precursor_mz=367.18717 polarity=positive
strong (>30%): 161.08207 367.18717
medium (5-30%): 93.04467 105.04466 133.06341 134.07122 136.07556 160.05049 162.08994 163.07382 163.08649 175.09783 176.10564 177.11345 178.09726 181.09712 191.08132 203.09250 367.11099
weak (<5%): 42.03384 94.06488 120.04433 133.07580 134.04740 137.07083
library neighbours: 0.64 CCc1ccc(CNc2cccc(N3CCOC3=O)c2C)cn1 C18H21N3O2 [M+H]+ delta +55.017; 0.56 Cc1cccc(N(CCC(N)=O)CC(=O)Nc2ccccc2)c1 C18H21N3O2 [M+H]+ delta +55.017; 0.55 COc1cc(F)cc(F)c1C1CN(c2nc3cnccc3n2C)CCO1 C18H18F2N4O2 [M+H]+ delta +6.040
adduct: [M+H]+
neutral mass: 366.1804
formula: C19H22N6O2
precursor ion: C19H23N6O2+
rdbe: 12
smiles: c1(N2CCOCC2)cncc(C(=O)Nc2ccc3nc(N(C)C)[nH]c3c2)c1
instrument: Orbitrap ID-X, MSn scans merged into one pseudo-MS2
collision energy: merged NCE 20/40/60
